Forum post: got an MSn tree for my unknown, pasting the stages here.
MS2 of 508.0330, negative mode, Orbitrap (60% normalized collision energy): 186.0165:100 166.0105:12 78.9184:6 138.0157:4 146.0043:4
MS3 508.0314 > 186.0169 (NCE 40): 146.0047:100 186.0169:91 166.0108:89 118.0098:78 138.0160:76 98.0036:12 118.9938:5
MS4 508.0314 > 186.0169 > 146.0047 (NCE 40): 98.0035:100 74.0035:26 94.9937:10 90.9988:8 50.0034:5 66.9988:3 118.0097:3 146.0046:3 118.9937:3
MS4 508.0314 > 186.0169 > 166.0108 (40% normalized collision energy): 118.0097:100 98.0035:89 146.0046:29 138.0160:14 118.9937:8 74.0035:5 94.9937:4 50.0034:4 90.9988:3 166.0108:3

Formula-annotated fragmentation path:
C20H13ClF6N3O2S- -(C12H10ClF3N2OS)-> C8H3F3NO- -(F2H2)-> C8HFNO-
C20H13ClF6N3O2S- -(C12H10ClF3N2OS)-> C8H3F3NO- -(FH)-> C8H2F2NO-
How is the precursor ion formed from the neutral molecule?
[M+Cl]-
Molecular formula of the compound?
C20H13F6N3O2S
Structure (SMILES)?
CC(C#N)(COc1cc(C#N)ccc1C(F)(F)F)NC(=O)c1ccc(SC(F)(F)F)cc1
What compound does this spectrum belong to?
Monepantel
